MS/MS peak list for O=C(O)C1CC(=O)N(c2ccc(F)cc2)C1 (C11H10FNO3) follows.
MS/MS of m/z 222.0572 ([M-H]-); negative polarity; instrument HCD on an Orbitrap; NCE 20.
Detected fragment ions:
67.0185 4
99.0083 77
110.0407 5
178.0666 100
192.0460 14
222.0564 59
